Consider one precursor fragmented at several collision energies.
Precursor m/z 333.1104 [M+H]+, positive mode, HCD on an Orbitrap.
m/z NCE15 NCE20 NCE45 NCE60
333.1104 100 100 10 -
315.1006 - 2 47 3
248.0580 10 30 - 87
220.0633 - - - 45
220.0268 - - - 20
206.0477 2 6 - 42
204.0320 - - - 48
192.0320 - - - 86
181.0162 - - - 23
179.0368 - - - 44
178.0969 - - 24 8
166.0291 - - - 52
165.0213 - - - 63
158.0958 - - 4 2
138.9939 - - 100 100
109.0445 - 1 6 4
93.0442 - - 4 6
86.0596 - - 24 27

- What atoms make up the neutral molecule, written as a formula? C16H17ClN4O2
- Identify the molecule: 4-(6-chloroquinoxalin-2-yl)-N-cyclopropylmorpholine-2-carboxamide
- SMILES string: C1COC(C(=O)NC2CC2)CN1c1cnc2cc(Cl)ccc2n1
